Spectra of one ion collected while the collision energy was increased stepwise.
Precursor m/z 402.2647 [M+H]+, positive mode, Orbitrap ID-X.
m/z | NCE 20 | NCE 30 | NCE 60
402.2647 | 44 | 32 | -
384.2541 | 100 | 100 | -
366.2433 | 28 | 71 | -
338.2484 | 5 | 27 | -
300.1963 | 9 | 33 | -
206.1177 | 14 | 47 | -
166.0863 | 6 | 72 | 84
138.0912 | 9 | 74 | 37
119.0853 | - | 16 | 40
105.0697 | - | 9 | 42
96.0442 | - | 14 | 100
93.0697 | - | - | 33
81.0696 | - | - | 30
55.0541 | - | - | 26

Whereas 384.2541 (C24H34NO3+) is the most intense fragment under gentle conditions, 96.0442 (C5H6NO+) prevails under harsh ones.
Annotated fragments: 384.2541 C24H34NO3+, 366.2433 C24H32NO2+, 338.2484 C23H32NO+, 300.1963 C19H26NO2+, 206.1177 C12H16NO2+, 96.0442 C5H6NO+, 81.0696 C6H9+, 55.0541 C4H7+. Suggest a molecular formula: C24H35NO4. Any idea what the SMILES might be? C1=C(C)CCC(O)C(O)C=CC(=O)C23C(=O)NC(CC(C)C)C2C(C)C(C)=CC13. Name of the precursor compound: Aspochalasin D. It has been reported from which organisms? Aspergillus microcysticus, Aspergillus flavipes, Aspergillus neoniveus.
